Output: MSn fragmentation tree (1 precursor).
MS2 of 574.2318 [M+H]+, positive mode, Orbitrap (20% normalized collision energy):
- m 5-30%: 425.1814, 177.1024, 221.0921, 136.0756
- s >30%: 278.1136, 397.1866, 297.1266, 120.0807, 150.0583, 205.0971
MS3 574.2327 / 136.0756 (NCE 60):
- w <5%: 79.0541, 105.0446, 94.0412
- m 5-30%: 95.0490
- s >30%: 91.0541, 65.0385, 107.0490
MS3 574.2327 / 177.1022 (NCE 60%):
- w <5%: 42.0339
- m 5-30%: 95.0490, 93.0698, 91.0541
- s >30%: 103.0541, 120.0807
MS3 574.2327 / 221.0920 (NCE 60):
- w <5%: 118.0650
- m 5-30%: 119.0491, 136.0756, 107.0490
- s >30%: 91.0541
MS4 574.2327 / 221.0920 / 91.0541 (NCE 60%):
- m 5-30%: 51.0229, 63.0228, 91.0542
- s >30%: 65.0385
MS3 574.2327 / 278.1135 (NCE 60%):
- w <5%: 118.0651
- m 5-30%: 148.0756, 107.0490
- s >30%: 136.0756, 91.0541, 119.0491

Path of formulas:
C27H36N5O7S+, minus C19H26N4O6S gives C8H10NO+
C27H36N5O7S+, minus C17H23N3O6S gives C10H13N2O+
C27H36N5O7S+, minus C16H23N3O4S gives C11H13N2O3+, minus C4H6N2O3 gives C7H7+
C27H36N5O7S+, minus C14H20N2O3S gives C13H16N3O4+
{"formula": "C27H35N5O7S", "np_class": "Amino acids and Peptides > Small peptides", "smiles": "CSCCC(NC(=O)C(Cc1ccccc1)NC(=O)CNC(=O)CNC(=O)C(N)Cc1ccc(O)cc1)C(=O)O", "name": "MET-enkephalin"}
